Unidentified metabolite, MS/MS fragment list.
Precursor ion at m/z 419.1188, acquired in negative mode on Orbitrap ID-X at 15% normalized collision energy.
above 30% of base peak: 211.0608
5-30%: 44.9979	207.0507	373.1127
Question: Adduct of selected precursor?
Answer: [M+HCOO]-
Question: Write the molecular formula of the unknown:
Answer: C16H22O10
Question: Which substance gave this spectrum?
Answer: C16H22O10
Question: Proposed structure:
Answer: COc1cc(C(=O)OC2OC(CO)C(O)C(O)C2O)cc(OC)c1OC
